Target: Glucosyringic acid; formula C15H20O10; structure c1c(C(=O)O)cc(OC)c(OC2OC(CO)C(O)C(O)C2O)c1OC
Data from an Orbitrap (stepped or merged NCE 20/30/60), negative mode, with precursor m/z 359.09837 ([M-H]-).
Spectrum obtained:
strong (>30%): 197.04459 [C9H9O5-] 138.03144 [C7H6O3-]
medium (5-30%): 182.02120 [C8H6O5-] 166.99771 153.05488 [C8H9O3-] 123.00809 [C6H3O3-]
weak (<5%): 359.09741 [C15H19O10-]
